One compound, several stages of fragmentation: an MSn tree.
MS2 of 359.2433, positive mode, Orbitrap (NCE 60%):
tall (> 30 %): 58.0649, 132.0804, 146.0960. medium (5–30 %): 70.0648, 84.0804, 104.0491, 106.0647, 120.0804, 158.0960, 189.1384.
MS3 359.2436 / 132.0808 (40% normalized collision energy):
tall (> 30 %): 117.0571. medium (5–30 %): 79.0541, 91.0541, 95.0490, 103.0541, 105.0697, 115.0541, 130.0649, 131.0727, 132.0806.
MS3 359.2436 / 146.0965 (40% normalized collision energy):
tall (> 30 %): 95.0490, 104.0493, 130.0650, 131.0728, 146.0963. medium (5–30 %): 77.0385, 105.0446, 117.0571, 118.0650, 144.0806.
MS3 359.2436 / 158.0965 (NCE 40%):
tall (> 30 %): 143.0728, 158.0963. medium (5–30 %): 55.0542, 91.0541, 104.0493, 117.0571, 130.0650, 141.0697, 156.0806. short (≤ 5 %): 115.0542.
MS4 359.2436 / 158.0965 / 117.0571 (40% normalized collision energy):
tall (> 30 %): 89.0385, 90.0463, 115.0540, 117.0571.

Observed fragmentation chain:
C20H31N4O2+, minus C11H21N3O2 gives C9H10N+
C20H31N4O2+, minus C10H19N3O2 gives C10H12N+
C20H31N4O2+, minus C9H19N3O2 gives C11H12N+, minus C3H5 gives C8H7N+
Adduct: [M+H]+
Formula: C20H30N4O2
Smiles: CC(=O)NC1CCCN(C(=O)CN2CCCN(c3ccccc3)CC2)C1
